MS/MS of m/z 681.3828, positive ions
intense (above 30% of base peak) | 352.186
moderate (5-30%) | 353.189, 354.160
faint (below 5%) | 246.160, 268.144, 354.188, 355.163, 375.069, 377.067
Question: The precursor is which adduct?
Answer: [2M+Na]+
Question: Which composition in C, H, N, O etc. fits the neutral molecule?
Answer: C16H23N7O
Question: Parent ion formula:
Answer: C32H46N14NaO2+
Question: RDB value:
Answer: 9
Question: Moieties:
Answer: tertiary amine, pyrrolidine
Question: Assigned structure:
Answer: Cn1nnnc1CN1CC2CCCC2(c2nc(CC3CC3)no2)C1
Question: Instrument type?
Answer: Bruker timsTOF Pro 2
Question: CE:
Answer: stepped 20/40/60 eV
Question: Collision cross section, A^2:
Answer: 249.3
